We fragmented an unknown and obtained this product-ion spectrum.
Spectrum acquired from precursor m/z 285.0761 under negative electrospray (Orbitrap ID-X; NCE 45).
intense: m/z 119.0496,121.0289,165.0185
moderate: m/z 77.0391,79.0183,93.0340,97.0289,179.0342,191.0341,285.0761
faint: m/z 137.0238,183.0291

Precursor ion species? [M-H]-. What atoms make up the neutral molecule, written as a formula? C16H14O5. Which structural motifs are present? ketone; phenol; benzene ring. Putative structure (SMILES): Cc1c(O)cc2c(c1O)C(=O)CC(c1ccc(O)cc1)O2. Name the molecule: Poriol.
